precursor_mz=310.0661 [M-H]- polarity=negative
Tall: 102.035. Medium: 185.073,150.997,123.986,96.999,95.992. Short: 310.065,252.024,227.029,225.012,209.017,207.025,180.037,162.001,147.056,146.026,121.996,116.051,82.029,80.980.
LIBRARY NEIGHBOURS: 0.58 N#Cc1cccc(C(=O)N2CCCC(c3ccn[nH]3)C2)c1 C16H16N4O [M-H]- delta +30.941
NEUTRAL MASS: 311.0728
FORMULA: C16H13N3O2S
SMILES: c1(C#N)cccc(C(=O)Nc2sccc2C(=O)NC2CC2)c1
NAME: 2-(3-cyanobenzamido)-N-cyclopropylthiophene-3-carboxamide
INSTRUMENT: Bruker timsTOF Pro 2
COLLISION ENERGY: 40 eV
CCS: 170.5
